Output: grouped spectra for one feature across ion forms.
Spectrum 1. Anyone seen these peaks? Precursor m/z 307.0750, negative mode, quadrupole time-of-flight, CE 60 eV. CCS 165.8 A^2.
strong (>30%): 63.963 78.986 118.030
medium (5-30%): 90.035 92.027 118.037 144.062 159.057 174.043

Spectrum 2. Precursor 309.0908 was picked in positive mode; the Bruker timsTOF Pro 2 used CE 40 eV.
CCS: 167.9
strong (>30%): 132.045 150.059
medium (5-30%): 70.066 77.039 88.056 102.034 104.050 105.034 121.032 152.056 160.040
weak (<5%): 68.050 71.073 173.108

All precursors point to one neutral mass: 308.0823 from 307.0750 as [M-H]-, 308.0835 from 309.0908 as [M+H]+.
FORMULA	C14H16N2O4S
FRAGMENTS	from the [M-H]- precursor, 118.030 C7H4NO-, 92.027 C6H4O-, 90.035 C6H4N-, 78.986 CH3O2S-, 63.963 O2S-
SMILES	c12ccccc1c(CC(=O)N1CCC(S(C)(=O)=O)C1)no2
